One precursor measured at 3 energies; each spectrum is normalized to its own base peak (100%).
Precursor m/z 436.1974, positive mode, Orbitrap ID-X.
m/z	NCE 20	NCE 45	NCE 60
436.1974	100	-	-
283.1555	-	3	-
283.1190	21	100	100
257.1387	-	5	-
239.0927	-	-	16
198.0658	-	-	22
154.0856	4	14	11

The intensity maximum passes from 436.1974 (C23H26N5O4+) at low energy to 283.1190 (C15H15N4O2+) at high energy.
Q: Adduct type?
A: [M+H]+
Q: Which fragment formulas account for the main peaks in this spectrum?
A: 283.1190 C15H15N4O2+, 239.0927 C13H11N4O+, 198.0658 C11H8N3O+, 154.0856 C8H12NO2+
Q: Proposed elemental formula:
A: C23H25N5O4
Q: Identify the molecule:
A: 3-(3,5-DIMETHOXYPHENYL)-1-{3-[6-(MORPHOLIN-4-YL)PYRIDAZIN-3-YL]PHENYL}UREA
Q: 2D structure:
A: COc1cc(NC(=O)Nc2cccc(-c3ccc(N4CCOCC4)nn3)c2)cc(OC)c1
